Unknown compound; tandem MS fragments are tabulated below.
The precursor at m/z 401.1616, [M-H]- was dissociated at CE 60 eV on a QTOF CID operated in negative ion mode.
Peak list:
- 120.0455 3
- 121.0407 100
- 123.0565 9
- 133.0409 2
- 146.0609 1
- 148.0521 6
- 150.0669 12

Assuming [M-H]-, what neutral mass results? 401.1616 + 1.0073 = 402.1689 Da.
Entry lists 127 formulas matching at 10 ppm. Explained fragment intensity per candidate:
C13H20F2N10O3 +0.2 ppm, 100%
C11H22F4N10S +0.8 ppm, 100%
C23H22N4O3 -0.8 ppm, 100%
C15H26N6O5S +0.8 ppm, 100%
C18H23ClN8O +1.3 ppm, 100%
Fragment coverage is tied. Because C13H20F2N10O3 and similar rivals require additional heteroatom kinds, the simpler C23H22N4O3 is chosen (-0.8 ppm; RDBE 15).
Peak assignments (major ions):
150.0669 C7H8N3O-, loss of C16H13NO2
148.0521 C7H6N3O-, loss of C16H15NO2
123.0565 C6H7N2O-, loss of C17H14N2O2
121.0407 C6H5N2O-, loss of C17H16N2O2
Give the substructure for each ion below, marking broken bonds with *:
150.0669 *N1CCc2nc[nH]c(=O)c2C1
148.0521 *N1CCc2nc[nH]c(=O)c2C1
Match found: C23H22N4O3 / O=C(NC(CC(=O)N1CCc2nc[nH]c(=O)c2C1)c1ccccc1)c1ccccc1
